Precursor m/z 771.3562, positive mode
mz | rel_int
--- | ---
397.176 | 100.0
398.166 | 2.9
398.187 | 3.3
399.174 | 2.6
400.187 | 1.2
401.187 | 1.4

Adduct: [2M+Na]+
Formula: C20H26N2O5
Instrument: Bruker timsTOF Pro 2
Collision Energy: 40 eV
Ccs: 271.9
